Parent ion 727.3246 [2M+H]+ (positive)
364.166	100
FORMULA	C21H21N3O3
FRAGMENTS	364.166 C21H22N3O3+
INSTRUMENT	Bruker timsTOF Pro 2
COLLISION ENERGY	20 eV
CCS	260.2
